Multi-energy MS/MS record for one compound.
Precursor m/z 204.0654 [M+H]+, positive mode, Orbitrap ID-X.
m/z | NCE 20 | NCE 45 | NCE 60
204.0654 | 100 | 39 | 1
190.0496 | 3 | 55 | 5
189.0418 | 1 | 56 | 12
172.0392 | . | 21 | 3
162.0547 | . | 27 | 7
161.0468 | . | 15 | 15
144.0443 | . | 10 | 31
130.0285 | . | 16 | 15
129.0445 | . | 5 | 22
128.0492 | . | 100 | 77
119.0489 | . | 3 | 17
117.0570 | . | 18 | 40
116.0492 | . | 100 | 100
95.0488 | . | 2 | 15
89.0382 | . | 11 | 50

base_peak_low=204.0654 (C11H10NO3+); base_peak_high=116.0492 (C8H6N+)
Elemental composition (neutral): C11H9NO3
Canonical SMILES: COc1cc(C(=O)O)c2ccccc2n1
